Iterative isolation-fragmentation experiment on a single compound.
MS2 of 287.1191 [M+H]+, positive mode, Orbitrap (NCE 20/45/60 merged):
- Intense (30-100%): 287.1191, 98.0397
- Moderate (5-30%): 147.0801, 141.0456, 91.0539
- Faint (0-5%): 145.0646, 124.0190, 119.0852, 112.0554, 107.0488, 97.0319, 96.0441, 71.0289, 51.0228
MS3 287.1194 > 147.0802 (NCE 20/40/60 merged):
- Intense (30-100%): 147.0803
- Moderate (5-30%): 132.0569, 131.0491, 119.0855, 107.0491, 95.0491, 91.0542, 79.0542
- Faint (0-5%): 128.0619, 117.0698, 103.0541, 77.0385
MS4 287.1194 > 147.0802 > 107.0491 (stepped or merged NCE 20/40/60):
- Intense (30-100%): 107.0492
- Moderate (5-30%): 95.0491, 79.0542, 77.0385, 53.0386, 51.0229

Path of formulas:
C16H16FN2O2+ -(C6H5FN2O)-> C10H11O+ -(C3H4)-> C7H7O+
FORMULA: C16H15FN2O2
SMILES: O=C(NC1CCc2ccccc2OC1)c1ccncc1F
